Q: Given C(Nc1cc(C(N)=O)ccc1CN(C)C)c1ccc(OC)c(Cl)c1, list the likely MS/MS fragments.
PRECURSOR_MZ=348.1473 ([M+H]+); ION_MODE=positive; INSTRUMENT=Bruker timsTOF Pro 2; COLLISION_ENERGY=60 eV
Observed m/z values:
{"msms": [[77.0389, 60, "C6H5+"], [79.0545, 23, "C6H7+"], [89.0389, 48, "C7H5+"], [91.0545, 72, "C7H7+"], [105.0337, 44, "C7H5O+"], [106.0654, 36, "C7H8N+"], [116.0498, 12, "C8H6N+"], [117.0336, 58, "C8H5O+"], [117.0578, 17, "C8H7N+"], [118.0653, 90, "C8H8N+"], [155.0261, 100, "C8H8ClO+"], [165.0697, 13], [180.0809, 20], [181.0873, 14], [182.0956, 12], [193.0888, 14], [209.0835, 11], [224.1047, 15]]}
